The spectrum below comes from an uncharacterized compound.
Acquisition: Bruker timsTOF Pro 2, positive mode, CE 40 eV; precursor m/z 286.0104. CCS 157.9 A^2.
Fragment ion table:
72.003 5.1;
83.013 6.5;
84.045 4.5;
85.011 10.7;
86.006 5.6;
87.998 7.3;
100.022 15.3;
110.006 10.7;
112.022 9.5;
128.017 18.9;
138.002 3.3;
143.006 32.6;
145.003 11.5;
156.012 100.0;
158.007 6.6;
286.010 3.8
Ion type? [M+H]+
neutral_monoisotopic_mass: 285.0027
Proposed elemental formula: C12H9ClFNO2S
Determine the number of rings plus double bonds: 8
Putative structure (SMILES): Cc1nc(Cc2ccc(F)cc2Cl)sc1C(=O)O
Title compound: 2-[(2-chloro-4-fluorophenyl)methyl]-4-methyl-1,3-thiazole-5-carboxylic acid
